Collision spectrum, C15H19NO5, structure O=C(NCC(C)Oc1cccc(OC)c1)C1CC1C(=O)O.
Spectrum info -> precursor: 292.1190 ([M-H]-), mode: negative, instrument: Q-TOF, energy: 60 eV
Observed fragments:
big peaks [30-100%]	108.0225 [C6H4O2-]
mid-size peaks [5-30%]	80.0277 [C5H4O-]; 123.0456 [C7H7O2-]
Ion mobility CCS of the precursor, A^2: 170.6
